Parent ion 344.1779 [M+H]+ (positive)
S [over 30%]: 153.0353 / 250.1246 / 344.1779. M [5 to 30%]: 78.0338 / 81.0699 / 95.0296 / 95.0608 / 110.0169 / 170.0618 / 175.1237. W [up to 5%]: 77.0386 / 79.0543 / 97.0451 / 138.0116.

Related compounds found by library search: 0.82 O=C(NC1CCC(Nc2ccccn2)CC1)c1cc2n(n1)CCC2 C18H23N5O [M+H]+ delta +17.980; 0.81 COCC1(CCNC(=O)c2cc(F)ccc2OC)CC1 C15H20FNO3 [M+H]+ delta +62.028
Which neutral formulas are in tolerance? C19H22FN3O2 (+3.0 ppm), C13H24F3N3O4 (-3.7 ppm), C14H28F2NO4P (-5.2 ppm), C12H27FN3O5P (+9.9 ppm); 43 CHNOPSFCl formulas within 10 ppm
What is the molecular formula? C19H22FN3O2
What's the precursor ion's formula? C19H23FN3O2+
What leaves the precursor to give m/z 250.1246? C5H6N2
Which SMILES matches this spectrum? COc1ccc(F)cc1C(=O)NC1CCC(Nc2ccccn2)CC1
Which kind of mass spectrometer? Bruker timsTOF Pro 2
Which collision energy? stepped 20/40/60 eV
Collision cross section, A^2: 182.2
